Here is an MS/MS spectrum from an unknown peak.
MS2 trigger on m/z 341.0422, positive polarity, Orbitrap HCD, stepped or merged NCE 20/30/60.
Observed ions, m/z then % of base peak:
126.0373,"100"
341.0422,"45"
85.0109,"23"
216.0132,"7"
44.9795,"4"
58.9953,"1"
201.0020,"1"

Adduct [M+H]+ -> M = 341.0422 - 1.0073 = 340.0349 Da
The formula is C13H17BrN4S (-2.4 ppm, RDBE 7).
Major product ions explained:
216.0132 C7H11BrN3+, loss of C6H7NS
126.0373 C6H8NS+, loss of C7H10BrN3
Confirmed: Cc1nc(C)c(CN2CC(Cn3cc(Br)cn3)C2)s1 (C13H17BrN4S).
